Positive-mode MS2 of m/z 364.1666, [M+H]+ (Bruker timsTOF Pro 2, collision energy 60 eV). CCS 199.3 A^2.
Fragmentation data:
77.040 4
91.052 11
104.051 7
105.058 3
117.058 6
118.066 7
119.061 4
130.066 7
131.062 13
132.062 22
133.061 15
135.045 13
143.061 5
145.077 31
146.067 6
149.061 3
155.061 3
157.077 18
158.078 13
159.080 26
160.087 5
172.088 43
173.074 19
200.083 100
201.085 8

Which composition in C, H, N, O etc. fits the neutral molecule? C21H21N3O3
Structure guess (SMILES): c1cc(NC(=O)COc2cccc3c2OC(C)(C)C3)ccc1-n1cccn1
